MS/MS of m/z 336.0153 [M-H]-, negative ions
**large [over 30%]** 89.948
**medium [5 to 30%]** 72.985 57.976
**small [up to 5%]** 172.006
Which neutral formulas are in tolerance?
C13H12ClN5S2 (+0.9 ppm), C15H7ClF3N3O (-1.2 ppm), C13H6F3N5OS (-5.8 ppm), C9H14ClF2NO6S (+8.1 ppm); 103 CHNOPSFCl formulas within 10 ppm
Which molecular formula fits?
C13H12ClN5S2
Which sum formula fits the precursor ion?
C13H11ClN5S2-
Top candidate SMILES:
Clc1ccc2[nH]c(CSc3nnc(NC4CC4)s3)nc2c1
Instrument:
Bruker timsTOF Pro 2
Energy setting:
60 eV
CCS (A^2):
169.4
